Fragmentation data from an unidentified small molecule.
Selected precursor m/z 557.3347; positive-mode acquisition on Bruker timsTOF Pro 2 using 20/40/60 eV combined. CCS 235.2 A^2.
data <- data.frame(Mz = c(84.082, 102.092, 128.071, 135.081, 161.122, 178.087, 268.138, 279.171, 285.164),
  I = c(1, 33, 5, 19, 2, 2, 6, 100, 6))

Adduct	[2M+H]+
Formula	C15H22N2O3
Rdbe	6
Smiles	C(NC(=O)N1CCOCC1C)c1cc(C)cc(OC)c1
